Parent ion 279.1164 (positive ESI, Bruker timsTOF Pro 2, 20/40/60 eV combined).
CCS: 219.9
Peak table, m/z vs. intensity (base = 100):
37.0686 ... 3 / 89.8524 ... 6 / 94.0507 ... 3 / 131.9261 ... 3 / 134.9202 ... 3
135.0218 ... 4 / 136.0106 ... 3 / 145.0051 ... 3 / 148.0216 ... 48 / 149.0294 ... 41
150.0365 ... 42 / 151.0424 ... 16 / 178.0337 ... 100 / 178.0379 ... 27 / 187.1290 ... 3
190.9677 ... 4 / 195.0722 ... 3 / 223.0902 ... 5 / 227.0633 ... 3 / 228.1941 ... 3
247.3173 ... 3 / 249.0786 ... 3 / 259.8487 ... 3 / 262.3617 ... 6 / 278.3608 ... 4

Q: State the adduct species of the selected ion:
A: [M+H]+
Q: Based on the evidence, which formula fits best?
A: C14H18N2O2S
Q: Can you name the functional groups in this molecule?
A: alcohol, secondary amine, benzene ring, thiazole
Q: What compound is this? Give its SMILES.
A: N(Cc1ccc2c(c1)sc(=O)n2C)C1(CO)CCC1
